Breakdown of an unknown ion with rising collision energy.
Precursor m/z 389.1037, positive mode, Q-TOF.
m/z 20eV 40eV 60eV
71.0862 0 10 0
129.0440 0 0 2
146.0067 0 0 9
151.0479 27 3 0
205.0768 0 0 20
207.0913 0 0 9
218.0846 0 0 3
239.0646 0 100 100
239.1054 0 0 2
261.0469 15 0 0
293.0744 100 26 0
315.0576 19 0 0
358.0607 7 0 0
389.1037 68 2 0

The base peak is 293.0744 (C17H13N2OS+) when the collision energy is low and 239.0646 (C14H11N2S+) when it is high.
{"adduct": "[M+Na]+", "fragments": "293.0744 C17H13N2OS+; 261.0469 C14H10N2NaS+; 239.0646 C14H11N2S+; 151.0479 C5H8N2NaO2+", "formula": "C19H18N4O2S", "smiles": "c1ccccc1-c1nnc(SCCC(=O)NC(=O)NC)c2ccccc12"}
